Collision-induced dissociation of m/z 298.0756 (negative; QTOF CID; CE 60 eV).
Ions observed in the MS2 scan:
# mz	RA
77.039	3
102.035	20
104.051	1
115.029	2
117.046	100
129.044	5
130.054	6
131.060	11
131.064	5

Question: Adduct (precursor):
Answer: [M-H]-
Question: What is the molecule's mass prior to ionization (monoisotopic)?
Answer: 299.0825
Question: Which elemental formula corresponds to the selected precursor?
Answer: C16H13ClN3O-
Question: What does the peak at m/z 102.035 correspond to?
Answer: C7H4N-
Question: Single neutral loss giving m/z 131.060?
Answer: C8H6ClNO
Question: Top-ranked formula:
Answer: C16H14ClN3O
Question: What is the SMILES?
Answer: O=C(Cn1cnc2ccccc21)NCc1ccc(Cl)cc1
